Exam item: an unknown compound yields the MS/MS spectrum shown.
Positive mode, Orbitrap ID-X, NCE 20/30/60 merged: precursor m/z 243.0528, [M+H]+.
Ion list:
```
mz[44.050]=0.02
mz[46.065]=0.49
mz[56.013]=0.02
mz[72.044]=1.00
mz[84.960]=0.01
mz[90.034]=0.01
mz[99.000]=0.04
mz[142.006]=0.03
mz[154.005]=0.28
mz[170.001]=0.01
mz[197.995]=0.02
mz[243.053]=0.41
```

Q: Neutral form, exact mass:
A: 242.0458
Q: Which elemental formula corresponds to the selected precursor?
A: C10H12ClN2O3+
Q: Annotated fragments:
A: 154.005 C7H5ClNO+; 72.044 C3H6NO+; 46.065 C2H8N+
Q: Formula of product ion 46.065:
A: C2H8N+
Q: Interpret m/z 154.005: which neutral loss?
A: C3H7NO2
Q: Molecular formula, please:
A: C10H11ClN2O3
Q: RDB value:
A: 6
Q: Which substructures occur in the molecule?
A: carboxylic acid, urea, benzene ring, aryl chloride
Q: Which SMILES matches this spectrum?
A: CN(C)C(=O)Nc1ccc(C(=O)O)c(Cl)c1
